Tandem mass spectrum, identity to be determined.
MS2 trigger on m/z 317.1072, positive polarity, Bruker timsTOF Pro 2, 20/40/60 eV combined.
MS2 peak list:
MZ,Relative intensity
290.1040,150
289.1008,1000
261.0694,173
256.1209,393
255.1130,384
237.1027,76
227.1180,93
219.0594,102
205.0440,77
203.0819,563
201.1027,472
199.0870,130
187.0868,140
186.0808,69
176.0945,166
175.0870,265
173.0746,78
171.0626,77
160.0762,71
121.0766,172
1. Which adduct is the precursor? [M+H]+
2. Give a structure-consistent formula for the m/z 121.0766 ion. C7H9N2+
3. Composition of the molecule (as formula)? C15H16N4O2S
4. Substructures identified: amide, lactam, benzene ring
5. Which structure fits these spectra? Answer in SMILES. CCc1nnsc1C(=O)Nc1ccc(N2CCCC2=O)cc1
